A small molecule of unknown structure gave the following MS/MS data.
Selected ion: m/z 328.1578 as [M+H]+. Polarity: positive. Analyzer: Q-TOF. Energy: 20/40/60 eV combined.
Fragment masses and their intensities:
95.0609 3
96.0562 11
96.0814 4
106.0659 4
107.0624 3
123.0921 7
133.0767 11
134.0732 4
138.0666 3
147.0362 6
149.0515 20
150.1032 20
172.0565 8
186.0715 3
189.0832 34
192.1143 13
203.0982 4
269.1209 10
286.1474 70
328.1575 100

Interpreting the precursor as [M+H]+ gives M = 328.1578 - 1.0073, i.e. 327.1505 Da.
10 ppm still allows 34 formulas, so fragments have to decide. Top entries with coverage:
C14H19F2N5O2 -0.5 ppm, 95%
C17H18FN5O +3.0 ppm, 100%
C12H21N7O2S +8.5 ppm, 96%
C17H18FN5O (+3.0 ppm, RDBE 11) gives the best fit to the product ions.
Explaining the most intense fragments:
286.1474 C15H17FN5+, loss of ketene (C2H2O)
269.1209 C15H14FN4+, loss of C2H5NO
192.1143 C10H14N3O+, loss of C7H5FN2
189.0832 C11H10FN2+, loss of C6H9N3O
172.0565 C11H7FN+, loss of C6H12N4O
149.0515 C8H6FN2+, loss of C9H13N3O
123.0921 C7H11N2+, loss of C10H8FN3O
Structural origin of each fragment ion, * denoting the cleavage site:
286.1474 *Nc1c[nH]nc1C1CCCN(c2cccc(F)c2C#N)C1
269.1209 *c1c[nH]nc1C1CCCN(c2cccc(F)c2C#N)C1
192.1143 *CCCC(C*)c1n[nH]cc1NC(C)=O
189.0832 *CCCN(C*)c1cccc(F)c1C#N
The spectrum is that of N-{3-[1-(2-cyano-3-fluorophenyl)piperidin-3-yl]-1H-pyrazol-4-yl}acetamide, C17H18FN5O, SMILES CC(=O)Nc1c[nH]nc1C1CCCN(c2cccc(F)c2C#N)C1.
